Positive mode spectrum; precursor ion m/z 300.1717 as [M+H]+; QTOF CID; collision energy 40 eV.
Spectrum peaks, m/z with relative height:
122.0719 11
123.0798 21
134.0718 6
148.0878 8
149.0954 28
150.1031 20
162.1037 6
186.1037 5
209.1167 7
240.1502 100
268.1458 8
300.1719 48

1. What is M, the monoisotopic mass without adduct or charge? 299.1634
2. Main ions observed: 240.1502 C15H18N3+; 150.1031 C8H12N3+; 122.0719 C6H8N3+
3. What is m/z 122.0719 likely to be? C6H8N3+
4. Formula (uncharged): C17H21N3O2
5. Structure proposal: O(C)C(=O)C1CCc2nnc(CCc3ccccc3)n2CC1
